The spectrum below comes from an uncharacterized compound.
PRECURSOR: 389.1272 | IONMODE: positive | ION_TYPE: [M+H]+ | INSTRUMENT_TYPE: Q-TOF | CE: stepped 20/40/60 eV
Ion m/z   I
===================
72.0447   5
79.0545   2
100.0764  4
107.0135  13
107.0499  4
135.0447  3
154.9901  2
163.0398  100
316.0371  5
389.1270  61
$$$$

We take [M+H]+, so the intact neutral weighs 389.1272 - 1.0073 = 388.1199 Da.
Within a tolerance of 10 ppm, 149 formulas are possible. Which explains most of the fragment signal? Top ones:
C15H18F2N4O6 +1.2 ppm, 96%
C18H20N4O4S -1.6 ppm, 96%
C20H21ClN2O4 +2.4 ppm, 100%
C19H21N2O5P +2.9 ppm, 100%
On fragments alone C20H21ClN2O4 and C19H21N2O5P are a draw. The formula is C20H21ClN2O4 (+2.4 ppm, RDBE 11).
Major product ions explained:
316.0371 C16H11ClNO4+, loss of diethylamine (C4H11N)
163.0398 C9H7O3+, loss of C11H15ClN2O
135.0447 C8H7O2+, loss of C12H15ClN2O2
107.0499 C7H7O+, loss of C13H15ClN2O3
107.0135 C6H3O2+, loss of C14H19ClN2O2
100.0764 C5H10NO+, loss of C15H12ClNO3
72.0447 C3H6NO+, loss of C17H16ClNO3
Structural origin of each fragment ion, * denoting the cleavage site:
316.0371 *C(=O)c1ccc(NC(=O)c2cccc3c2OCCO3)cc1Cl
163.0398 *C(=O)c1cccc2c1OCCO2
135.0447 *c1cccc2c1OCCO2
100.0764 *C(=O)N(CC)CC
The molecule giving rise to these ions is O1CCOc2c1cccc2C(=O)Nc1ccc(C(=O)N(CC)CC)c(Cl)c1 (C20H21ClN2O4).
Heads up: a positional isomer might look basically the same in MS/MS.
